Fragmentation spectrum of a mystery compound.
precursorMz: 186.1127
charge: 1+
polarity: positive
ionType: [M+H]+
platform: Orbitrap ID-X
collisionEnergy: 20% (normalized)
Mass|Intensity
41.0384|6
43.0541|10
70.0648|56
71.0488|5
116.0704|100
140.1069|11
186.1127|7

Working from [M+H]+: M = 186.1127 - 1.0073 = 185.1054 Da.
If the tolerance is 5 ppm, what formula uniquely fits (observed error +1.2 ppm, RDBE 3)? C9H15NO3
Here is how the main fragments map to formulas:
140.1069 C8H14NO+, loss of formic acid (or H2O + CO) (CH2O2)
116.0704 C5H10NO2+, loss of C4H6O
71.0488 C4H7O+, loss of C5H9NO2
70.0648 C4H8N+, loss of C5H8O3; pyrrolinium (proline/pyrrolidine immonium)
43.0541 C3H7+, loss of C6H9NO3
41.0384 C3H5+, loss of C6H11NO3
Which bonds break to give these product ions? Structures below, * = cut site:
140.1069 *C1CCCN1C(=O)C(C)C
116.0704 *N1CCCC1C(=O)O
71.0488 *C(=O)C(C)C
70.0648 *C1CCCN1*
Answer: C9H15NO3, CC(C)C(=O)N1CCCC1C(=O)O
